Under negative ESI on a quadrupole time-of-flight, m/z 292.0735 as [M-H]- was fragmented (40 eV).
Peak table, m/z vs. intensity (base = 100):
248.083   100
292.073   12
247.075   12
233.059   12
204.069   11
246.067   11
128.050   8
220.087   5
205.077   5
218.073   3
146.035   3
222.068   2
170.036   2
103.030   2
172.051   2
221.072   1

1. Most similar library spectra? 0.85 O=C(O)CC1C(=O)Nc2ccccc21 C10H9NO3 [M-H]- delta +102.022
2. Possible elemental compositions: C16H11N3O3 (+2.5 ppm), C8H15F4N3O2S (-4.6 ppm), C11H17FNO5P (-7.0 ppm); 42 CHNOPSFCl formulas within 10 ppm
3. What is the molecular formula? C16H11N3O3
4. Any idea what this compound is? 4-(2-{4-oxo-3H,4H-pyrido[3,4-d]pyrimidin-2-yl}ethenyl)benzoic acid
5. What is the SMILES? O=C(O)c1ccc(C=Cc2nc3cnccc3c(=O)[nH]2)cc1
